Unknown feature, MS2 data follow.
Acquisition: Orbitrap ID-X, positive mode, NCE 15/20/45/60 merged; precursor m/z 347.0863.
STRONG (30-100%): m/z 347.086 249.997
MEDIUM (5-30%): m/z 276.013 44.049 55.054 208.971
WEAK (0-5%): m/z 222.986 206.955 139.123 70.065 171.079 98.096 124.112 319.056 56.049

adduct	[M+H]+
formula	C16H19BrN4
smiles	n1cnc(N2CCN(C3CCC3)CC2)c2cc(Br)ccc12
